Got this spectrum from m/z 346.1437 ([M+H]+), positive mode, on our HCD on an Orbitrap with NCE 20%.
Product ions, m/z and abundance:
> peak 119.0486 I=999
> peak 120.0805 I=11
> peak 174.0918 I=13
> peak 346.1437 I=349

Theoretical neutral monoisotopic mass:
345.1365
Write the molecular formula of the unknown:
C22H19NO3
Identify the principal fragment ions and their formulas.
119.0486 C8H7O+
RDBE:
14
SMILES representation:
Cc1cccc(C(=O)Nc2cccc(OC(=O)c3cccc(C)c3)c2)c1
Record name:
3-[(3-methylbenzoyl)amino]phenyl 3-methylbenzoate
